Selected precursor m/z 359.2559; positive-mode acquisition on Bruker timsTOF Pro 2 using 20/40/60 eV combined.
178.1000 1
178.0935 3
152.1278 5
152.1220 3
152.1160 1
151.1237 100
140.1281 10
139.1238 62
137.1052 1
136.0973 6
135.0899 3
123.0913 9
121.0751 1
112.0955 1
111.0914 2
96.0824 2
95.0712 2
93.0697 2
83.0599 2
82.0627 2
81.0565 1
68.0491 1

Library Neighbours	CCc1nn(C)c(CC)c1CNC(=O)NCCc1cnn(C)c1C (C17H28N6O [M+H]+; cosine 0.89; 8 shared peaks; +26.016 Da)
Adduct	[M+H]+
Neutral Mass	358.2481
Candidate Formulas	C21H33F3O (+0.8 ppm), C19H30N6O (+1.4 ppm), C24H32F2 (+4.0 ppm); 19 CHNOPSFCl formulas within 10 ppm
Formula	C19H30N6O
Precursor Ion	C19H31N6O+
Fragments	151.1237 C9H15N2+; 139.1238 C8H15N2+; 136.0973 C8H12N2+; 123.0913 C7H11N2+
Smiles	CCc1nn(C)c(CC)c1CNCC1CC(=O)N(C)C1c1cnn(C)c1
